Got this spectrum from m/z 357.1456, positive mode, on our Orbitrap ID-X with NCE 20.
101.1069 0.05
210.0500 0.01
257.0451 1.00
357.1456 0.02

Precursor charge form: [M+H]+. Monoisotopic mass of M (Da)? 356.1381. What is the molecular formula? C20H24N2S2. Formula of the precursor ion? C20H25N2S2+. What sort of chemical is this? Dibenzothiepins. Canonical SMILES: CSc1ccc2c(c1)C(N1CCN(C)CC1)Cc1ccccc1S2. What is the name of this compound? methiothepin.
